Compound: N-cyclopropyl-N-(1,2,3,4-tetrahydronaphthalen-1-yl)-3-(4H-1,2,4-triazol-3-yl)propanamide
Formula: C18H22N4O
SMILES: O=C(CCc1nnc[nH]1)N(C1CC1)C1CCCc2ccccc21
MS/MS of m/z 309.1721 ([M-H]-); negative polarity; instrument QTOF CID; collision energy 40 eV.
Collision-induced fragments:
LOW, <5%:
269.1412 96.0573 81.0338
MID, 5-30%:
179.0939 95.0257
HIGH, >30%:
122.0357 94.0418
